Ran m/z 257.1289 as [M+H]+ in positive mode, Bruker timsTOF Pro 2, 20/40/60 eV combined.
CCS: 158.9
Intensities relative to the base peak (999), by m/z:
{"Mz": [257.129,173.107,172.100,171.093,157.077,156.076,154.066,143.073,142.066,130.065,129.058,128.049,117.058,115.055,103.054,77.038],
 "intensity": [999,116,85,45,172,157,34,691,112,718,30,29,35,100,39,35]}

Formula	C15H16N2O2
Groups	amide; alcohol; benzene ring; pyridine
Smiles	CN(Cc1ccnc2ccccc12)C(=O)C1(O)CC1
